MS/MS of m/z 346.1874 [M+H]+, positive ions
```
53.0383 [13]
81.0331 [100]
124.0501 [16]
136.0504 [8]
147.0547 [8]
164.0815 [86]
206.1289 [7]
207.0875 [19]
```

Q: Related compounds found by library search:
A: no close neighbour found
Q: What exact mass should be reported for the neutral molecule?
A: 345.1801
Q: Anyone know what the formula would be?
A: C17H23N5O3
Q: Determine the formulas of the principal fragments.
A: 207.0875 C9H11N4O2+; 164.0815 C8H10N3O+; 81.0331 C5H5O+
Q: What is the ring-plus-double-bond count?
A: 9
Q: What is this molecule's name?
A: 1-[(FURAN-2-YL)METHYL]-3-[1-(3-PROPOXYPYRAZIN-2-YL)PYRROLIDIN-3-YL]UREA
Q: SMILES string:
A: CCCOc1nccnc1N1CCC(NC(=O)NCc2ccco2)C1
Q: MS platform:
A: Orbitrap ID-X
Q: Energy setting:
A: NCE 60
